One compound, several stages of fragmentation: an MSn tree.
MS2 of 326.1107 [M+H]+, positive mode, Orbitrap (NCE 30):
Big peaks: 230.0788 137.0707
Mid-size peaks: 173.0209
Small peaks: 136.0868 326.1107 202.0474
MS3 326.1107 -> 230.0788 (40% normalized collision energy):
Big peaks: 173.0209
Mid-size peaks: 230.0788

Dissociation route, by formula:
C15H15F3N3O2+ -(C4H4N2O)-> C11H11F3NO+
FORMULA: C15H14F3N3O2
SMILES: c1cc(C(F)(F)F)ccc1C(=O)NCCCn1ncccc1=O
